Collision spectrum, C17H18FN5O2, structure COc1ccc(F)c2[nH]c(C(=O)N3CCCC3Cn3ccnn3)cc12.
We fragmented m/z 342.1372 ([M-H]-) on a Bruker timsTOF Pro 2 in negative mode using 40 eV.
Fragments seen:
MEDIUM, 5–30 %: 162.0359 [C9H5FNO-], 192.0335, 218.0491, 257.0732 [C14H10FN2O2-]
LARGE, > 30 %: 68.0257 [C2H2N3-], 149.0284, 258.0817 [C12H9FN5O-], 327.1157 [C16H14FN5O2-]
